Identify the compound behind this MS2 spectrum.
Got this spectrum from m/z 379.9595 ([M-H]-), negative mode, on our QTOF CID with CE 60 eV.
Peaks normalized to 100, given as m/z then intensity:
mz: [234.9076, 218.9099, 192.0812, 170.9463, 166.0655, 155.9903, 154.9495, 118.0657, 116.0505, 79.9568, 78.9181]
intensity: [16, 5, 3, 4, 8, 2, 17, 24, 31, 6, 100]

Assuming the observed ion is [M-H]-, M is 379.9595 + 1.0073 = 380.9668 Da.
Elemental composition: C15H12BrNO4S, -0.7 ppm, RDBE 10.
Product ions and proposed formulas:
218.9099 C6H4BrO2S-, loss of C9H7NO2
154.9495 C6H4Br-, loss of C9H7NO4S
118.0657 C8H8N-, loss of C7H3BrO4S
116.0505 C8H6N-, loss of C7H5BrO4S
79.9568 O3S-, loss of C15H11BrNO
78.9181 Br-, loss of C15H11NO4S; bromide
Assign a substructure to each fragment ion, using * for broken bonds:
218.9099 *S(=O)(=O)c1ccc(Br)cc1
154.9495 *c1ccc(Br)cc1
118.0657 *c1cccc2c1N(*)CC2
116.0505 *c1cccc2c1N(*)CC2
With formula C15H12BrNO4S, the structure that explains the spectrum is O=C(O)c1cccc2c1N(S(=O)(=O)c1ccc(Br)cc1)CC2.
